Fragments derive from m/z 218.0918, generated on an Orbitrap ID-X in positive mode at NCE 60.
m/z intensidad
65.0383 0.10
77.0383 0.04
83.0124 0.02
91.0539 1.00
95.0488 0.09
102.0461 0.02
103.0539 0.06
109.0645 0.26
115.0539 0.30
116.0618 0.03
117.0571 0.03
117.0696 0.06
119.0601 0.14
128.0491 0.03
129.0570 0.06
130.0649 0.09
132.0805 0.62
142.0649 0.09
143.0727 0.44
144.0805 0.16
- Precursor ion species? [M+H]+
- Molecular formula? C11H11N3O2
- Peak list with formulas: 91.0539 C7H7+, 77.0383 C6H5+
- Identify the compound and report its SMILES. O=C(O)c1nnn(-c2ccc(C)cc2)c1C
